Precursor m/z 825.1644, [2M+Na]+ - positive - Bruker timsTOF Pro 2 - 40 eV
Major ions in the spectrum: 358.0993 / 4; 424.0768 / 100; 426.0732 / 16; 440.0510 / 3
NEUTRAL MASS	401.0868
FORMULA	C19H19N3O3S2
